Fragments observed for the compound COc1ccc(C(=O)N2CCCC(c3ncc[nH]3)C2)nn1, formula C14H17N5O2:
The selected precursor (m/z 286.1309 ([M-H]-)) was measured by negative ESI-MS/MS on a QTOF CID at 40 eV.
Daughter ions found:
m/z:183.067; ab:85
m/z:164.048; ab:173; ion:C7H6N3O2-
m/z:149.023; ab:96; ion:C6H3N3O2-
m/z:148.087; ab:999; ion:C8H10N3-
m/z:134.034; ab:132; ion:C6H4N3O-
m/z:132.021; ab:89; ion:C6H2N3O-
m/z:120.057; ab:222; ion:C6H6N3-
m/z:119.059; ab:266
m/z:117.044; ab:116; ion:C7H5N2-
m/z:95.025; ab:167; ion:C4H3N2O-
m/z:89.014; ab:124; ion:C5HN2-
m/z:80.037; ab:104; ion:C4H4N2-
